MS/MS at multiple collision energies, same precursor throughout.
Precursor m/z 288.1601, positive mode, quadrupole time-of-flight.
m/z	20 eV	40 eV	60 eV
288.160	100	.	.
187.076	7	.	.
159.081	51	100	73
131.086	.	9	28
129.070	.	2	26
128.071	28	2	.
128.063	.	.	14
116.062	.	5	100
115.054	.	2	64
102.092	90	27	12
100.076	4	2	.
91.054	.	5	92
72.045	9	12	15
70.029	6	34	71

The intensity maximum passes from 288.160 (C17H22NO3+) at low energy to 116.062 (C9H8+) at high energy.
What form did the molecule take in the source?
[M+H]+
Formula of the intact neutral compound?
C17H21NO3
Structure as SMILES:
Cc1ccc2c(CC(=O)N3CCOCC3C)coc2c1C
State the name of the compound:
2-(6,7-dimethyl-1-benzofuran-3-yl)-1-(3-methylmorpholin-4-yl)ethan-1-one
